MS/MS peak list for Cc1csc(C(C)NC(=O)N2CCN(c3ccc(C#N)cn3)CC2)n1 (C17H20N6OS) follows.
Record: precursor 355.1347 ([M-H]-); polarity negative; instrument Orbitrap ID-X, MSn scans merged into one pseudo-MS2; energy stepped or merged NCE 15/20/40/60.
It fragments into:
Tall (30-100%) at m/z 118.0412 187.0987.
Medium (5-30%) at m/z 50.0035 91.0302 98.0069 131.0491 132.0567 355.1347.
Short (0-5%) at m/z 103.0302 116.0255 144.0568 158.0725.
